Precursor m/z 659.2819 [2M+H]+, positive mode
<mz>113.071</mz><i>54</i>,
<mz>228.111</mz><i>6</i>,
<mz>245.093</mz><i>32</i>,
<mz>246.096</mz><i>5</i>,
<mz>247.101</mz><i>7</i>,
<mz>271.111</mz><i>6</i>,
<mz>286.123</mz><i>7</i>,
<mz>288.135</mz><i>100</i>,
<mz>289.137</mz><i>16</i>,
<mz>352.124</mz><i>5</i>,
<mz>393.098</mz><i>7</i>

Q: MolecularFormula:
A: C17H19N3O4
Q: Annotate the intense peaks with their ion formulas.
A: 288.135 C15H18N3O3+; 245.093 C13H13N2O3+; 113.071 C5H9N2O+
Q: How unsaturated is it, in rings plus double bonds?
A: 10
Q: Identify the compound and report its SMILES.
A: COc1ccccc1-c1cc(C(=O)N2CCN(C(C)=O)CC2)no1
Q: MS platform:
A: Bruker timsTOF Pro 2
Q: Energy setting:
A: 60 eV
Q: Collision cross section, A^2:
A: 247.8
